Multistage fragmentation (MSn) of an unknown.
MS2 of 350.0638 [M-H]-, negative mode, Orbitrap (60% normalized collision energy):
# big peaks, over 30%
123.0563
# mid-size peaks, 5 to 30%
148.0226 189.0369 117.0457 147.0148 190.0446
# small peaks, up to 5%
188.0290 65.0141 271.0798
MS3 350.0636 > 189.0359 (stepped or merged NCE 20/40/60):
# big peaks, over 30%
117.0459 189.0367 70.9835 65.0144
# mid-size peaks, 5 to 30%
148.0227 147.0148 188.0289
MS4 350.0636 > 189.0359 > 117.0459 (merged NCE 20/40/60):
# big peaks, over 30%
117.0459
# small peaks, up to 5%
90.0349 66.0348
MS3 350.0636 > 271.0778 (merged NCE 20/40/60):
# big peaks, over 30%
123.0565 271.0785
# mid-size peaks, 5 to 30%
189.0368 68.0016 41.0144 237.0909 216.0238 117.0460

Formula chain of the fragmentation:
C15H16N3O3S2- -(CH3O2S)-> C14H13N3OS-
What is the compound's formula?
C15H17N3O3S2
In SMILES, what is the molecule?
C=CCCC(=O)Nc1nc(-c2ccc(NS(C)(=O)=O)cc2)cs1
